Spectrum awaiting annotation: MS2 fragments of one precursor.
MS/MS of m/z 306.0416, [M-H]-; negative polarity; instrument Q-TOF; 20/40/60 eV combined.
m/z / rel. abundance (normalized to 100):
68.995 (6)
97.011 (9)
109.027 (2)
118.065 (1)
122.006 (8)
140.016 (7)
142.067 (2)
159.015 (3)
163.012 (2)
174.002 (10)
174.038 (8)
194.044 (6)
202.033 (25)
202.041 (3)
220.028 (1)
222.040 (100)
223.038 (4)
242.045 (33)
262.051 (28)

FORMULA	C12H12F3NO3S
GROUPS	carboxylic acid; amide; pyrrolidine; thiophene; trifluoromethyl
SMILES	Cc1cscc1C(=O)N1CCC(C(=O)O)(C(F)(F)F)C1
